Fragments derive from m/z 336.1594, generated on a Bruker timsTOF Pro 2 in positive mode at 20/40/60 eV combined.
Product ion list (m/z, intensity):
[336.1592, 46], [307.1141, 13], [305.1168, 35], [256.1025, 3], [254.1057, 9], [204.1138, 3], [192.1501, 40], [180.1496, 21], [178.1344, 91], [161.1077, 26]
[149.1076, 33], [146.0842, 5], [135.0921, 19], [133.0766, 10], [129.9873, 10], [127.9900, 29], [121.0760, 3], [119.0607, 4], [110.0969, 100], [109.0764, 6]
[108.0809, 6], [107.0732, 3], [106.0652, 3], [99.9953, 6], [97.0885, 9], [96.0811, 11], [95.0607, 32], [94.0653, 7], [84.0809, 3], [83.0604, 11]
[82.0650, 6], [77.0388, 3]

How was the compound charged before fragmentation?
[M+H]+
Parent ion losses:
CH5N (methylamine) to 305.1168
Anyone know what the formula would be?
C16H22ClN5O
Can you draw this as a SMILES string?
CN1CCCC(CNC(=O)c2cc(Cl)c[nH]2)C1c1ccnn1C
